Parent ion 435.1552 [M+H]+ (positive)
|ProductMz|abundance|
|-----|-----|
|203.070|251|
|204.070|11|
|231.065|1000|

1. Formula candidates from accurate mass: C14H26ClF3N6O2S (+0.2 ppm), C24H22N2O6 (+0.3 ppm), C13H26F3N6O3PS (+0.6 ppm), C15H24F2N8OS2 (-0.8 ppm), C20H26F3O5P (+2.1 ppm); 112 CHNOPSFCl formulas within 5 ppm
2. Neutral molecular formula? C24H22N2O6
3. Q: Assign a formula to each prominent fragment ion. 231.065 C13H11O4+; 203.070 C12H11O3+
4. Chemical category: Organic acids and derivatives / Carboxylic acids and derivatives
5. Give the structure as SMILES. Cc1cc(O)c2c(C)c(CC(=O)NC(Cc3c[nH]c4ccccc34)C(=O)O)c(=O)oc2c1
6. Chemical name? (2S)-2-[2-(5-hydroxy-4,7-dimethyl-2-oxo-2H-chromen-3-yl)acetamido]-3-(1H-indol-3-yl)propanoic acid
7. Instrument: Orbitrap ID-X
8. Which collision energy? 20% (normalized)
